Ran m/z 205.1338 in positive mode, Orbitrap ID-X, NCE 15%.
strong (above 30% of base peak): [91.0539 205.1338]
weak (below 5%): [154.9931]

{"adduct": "[M+H]+", "formula": "C12H16N2O", "class": "Benzenoids / Benzene and substituted derivatives", "groups": "lactam; primary amine; benzene ring", "smiles": "NCC1CC(=O)N(Cc2ccccc2)C1", "name": "Nebracetam"}
